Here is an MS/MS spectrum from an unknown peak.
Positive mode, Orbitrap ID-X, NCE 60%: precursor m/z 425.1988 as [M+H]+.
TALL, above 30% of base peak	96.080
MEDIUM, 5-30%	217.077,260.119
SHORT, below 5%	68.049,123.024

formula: C23H25FN4O3
groups: amide; tertiary amine; benzene ring; piperidine; aryl fluoride
smiles: CCOc1ccccc1NC(=O)CN1CCC(c2nnc(-c3ccc(F)cc3)o2)CC1
